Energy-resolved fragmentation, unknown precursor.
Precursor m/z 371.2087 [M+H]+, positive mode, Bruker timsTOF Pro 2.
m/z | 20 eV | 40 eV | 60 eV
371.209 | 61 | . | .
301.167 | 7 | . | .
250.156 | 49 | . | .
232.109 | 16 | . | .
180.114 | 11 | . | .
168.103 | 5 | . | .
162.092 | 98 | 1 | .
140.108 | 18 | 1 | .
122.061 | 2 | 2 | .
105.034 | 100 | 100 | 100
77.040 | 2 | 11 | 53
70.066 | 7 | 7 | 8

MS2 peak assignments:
250.156 C13H20N3O2+, 232.109 C12H14N3O2+, 180.114 C9H14N3O+, 162.092 C10H12NO+, 140.108 C8H14NO+, 105.034 C7H5O+, 77.040 C6H5+
Which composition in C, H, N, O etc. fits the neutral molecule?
C20H26N4O3
Translate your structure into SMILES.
CC(C)C(=O)N1CCCC1c1nc(C(C)(C)NC(=O)c2ccccc2)no1
What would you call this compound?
N-(2-{5-[1-(2-methylpropanoyl)pyrrolidin-2-yl]-1,2,4-oxadiazol-3-yl}propan-2-yl)benzamide
